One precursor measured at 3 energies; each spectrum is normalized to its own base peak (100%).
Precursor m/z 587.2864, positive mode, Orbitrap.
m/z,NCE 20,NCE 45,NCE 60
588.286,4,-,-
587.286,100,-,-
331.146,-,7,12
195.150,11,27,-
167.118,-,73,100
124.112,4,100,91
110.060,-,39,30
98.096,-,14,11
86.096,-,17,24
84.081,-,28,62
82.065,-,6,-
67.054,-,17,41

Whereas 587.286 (C33H39N4O6+) is the most intense fragment under gentle conditions, 167.118 (C9H15N2O+) prevails under harsh ones.
Q: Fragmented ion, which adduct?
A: [M+H]+
Q: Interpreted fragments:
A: 195.150 C11H19N2O+, 167.118 C9H15N2O+, 124.112 C8H14N+, 110.060 C6H8NO+, 98.096 C6H12N+, 86.096 C5H12N+, 84.081 C5H10N+, 67.054 C5H7+
Q: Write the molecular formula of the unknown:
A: C33H38N4O6
Q: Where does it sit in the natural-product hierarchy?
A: Alkaloids > Tryptophan alkaloids > Pyrroloquinoline alkaloids
Q: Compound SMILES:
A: c12c(cc3n(c1=O)Cc1c-3nc3ccc(OC(=O)N4CCC(N5CCCCC5)CC4)cc3c1CC)C(O)(CC)C(=O)OC2
Q: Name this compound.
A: irinotecan
Q: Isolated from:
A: Taiwanofungus camphoratus, Glycyrrhiza glabra
